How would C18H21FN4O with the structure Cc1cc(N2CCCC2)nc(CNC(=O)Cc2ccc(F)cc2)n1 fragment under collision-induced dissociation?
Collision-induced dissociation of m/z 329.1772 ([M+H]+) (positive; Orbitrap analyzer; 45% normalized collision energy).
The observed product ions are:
(193.145,100) | (177.126,47) | (70.065,37) | (329.177,15) | (176.118,15) | (109.045,9) | (311.167,7) | (107.060,4) | (148.075,3) | (164.118,3).
